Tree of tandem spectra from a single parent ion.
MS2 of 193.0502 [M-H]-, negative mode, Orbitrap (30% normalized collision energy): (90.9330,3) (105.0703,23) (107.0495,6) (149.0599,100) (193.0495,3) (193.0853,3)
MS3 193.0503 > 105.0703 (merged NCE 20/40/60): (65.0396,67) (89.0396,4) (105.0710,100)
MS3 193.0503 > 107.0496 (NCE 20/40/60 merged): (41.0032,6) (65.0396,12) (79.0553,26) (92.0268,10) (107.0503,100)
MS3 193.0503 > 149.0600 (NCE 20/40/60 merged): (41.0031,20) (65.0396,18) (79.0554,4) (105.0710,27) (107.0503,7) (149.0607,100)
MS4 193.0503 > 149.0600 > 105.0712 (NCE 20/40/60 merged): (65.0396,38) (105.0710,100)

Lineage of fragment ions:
C10H9O4- -(C2O4)-> C8H9-
C10H9O4- -(C3H2O3)-> C7H7O-
C10H9O4- -(CO2)-> C9H9O2- -(CO2)-> C8H9-
{"formula": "C10H10O4", "smiles": "O=C(O)CC1COc2cc(O)ccc21"}
